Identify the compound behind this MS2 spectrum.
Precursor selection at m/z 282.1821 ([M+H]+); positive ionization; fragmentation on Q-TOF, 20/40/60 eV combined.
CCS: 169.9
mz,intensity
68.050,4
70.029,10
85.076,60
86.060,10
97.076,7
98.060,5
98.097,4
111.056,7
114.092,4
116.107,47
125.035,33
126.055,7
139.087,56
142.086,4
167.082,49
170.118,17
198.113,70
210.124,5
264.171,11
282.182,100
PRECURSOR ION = C14H24N3O3+
FRAGMENTS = 167.082 C8H11N2O2+; 139.087 C7H11N2O+; 85.076 C4H9N2+
FORMULA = C14H23N3O3
RDBE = 5
SMILES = CCCc1noc(CCC(=O)N2CCOC(CC)C2)n1
